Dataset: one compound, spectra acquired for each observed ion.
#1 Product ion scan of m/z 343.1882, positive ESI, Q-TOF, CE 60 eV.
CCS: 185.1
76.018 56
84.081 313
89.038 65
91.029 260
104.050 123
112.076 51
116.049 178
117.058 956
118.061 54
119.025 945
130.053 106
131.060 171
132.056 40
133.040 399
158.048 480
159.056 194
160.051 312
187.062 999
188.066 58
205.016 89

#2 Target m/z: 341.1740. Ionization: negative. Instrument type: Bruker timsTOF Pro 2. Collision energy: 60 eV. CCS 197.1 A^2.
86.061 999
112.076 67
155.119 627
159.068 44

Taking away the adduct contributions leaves 342.1809 from 343.1882 as [M+H]+; 342.1813 from 341.1740 as [M-H]-.
1. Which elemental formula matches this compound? C17H22N6O2
2. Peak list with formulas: from the [M+H]+ precursor, 187.062 C9H7N4O+; 160.051 C8H6N3O+; 133.040 C7H5N2O+; 119.025 C6H3N2O+; 84.081 C5H10N+
3. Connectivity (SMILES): CCNC(=O)C1CCCN(C(=O)Nc2ccc(-n3cccn3)nc2)C1
